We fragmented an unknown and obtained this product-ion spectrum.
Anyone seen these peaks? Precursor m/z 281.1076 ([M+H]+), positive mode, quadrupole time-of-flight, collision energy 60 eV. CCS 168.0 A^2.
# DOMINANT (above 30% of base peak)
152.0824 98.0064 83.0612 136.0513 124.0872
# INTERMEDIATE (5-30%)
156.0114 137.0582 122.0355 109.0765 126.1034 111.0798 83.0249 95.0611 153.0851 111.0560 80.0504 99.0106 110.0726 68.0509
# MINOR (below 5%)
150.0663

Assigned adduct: [M+H]+. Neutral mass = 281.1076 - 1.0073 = 280.1003 Da.
31 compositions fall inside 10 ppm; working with C12H16N4O2S (+3.3 ppm; RDBE 7).
Sub-formulas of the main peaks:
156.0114 C6H6NO2S+, loss of C6H11N3
152.0824 C7H10N3O+, loss of C5H7NOS
136.0513 C6H6N3O+, loss of C6H11NOS
126.1034 C6H12N3+, loss of C6H5NO2S
124.0872 C6H10N3+, loss of C6H7NO2S
109.0765 C6H9N2+, loss of C6H8N2O2S
98.0064 C4H4NS+, loss of C8H13N3O2
Everything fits COCc1nc(C(=O)Nc2c(C)c(C)nn2C)cs1, a C12H16N4O2S molecule.
